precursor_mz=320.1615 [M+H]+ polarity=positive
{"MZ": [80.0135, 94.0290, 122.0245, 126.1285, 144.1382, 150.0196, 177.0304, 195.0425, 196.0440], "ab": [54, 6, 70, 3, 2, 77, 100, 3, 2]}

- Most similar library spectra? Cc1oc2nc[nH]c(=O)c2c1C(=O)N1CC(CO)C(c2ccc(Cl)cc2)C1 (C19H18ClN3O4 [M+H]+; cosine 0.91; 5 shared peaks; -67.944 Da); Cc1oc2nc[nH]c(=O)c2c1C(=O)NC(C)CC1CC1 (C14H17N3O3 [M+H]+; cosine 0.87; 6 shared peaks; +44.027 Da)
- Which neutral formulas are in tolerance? C9H18F5N7 (-0.5 ppm), C9H21N9O2S (+1.0 ppm), C16H21N3O4 (+3.2 ppm), C13H25N3O4S (-7.4 ppm); 32 CHNOPSFCl formulas within 10 ppm
- Elemental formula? C16H21N3O4
- Which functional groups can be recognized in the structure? amide, alcohol, pyrrolidine, furan, pyrimidine
- Give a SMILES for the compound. c1(C(=O)N2CCC(CO)(CCC)C2)c(C)oc2nc[nH]c(=O)c12
- MS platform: Bruker timsTOF Pro 2
- Collision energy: 60 eV
- CCS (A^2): 173.7
